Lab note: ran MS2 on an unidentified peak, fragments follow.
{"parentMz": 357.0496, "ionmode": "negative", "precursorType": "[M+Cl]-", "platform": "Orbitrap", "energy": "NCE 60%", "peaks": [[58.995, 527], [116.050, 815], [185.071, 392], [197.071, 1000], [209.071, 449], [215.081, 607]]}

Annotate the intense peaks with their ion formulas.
215.081 C12H11N2O2-, 197.071 C12H9N2O-, 116.050 C8H6N-
Based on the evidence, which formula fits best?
C15H18N2O2S2
Does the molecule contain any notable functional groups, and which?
amide, alcohol, thioether, benzene ring, indole
Structural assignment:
C1(O)(CNC(=O)c2cc3ccccc3[nH]2)CSCCSC1
